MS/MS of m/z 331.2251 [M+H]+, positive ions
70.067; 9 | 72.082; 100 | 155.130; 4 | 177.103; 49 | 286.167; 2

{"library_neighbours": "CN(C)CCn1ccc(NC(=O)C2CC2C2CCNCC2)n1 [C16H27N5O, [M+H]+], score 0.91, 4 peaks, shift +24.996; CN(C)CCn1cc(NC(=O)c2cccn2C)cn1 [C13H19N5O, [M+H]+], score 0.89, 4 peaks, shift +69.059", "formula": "C17H26N6O", "precursor_ion": "C17H27N6O+", "fragments": "177.103 C10H13N2O+, 155.130 C7H15N4+, 72.082 C4H10N+, 70.067 C4H8N+", "smiles": "CN(C)CCn1ccc(NC(=O)c2cc(C3CCCCC3)n[nH]2)n1", "instrument": "Bruker timsTOF Pro 2", "collision_energy": "40 eV", "ccs": "189.2"}
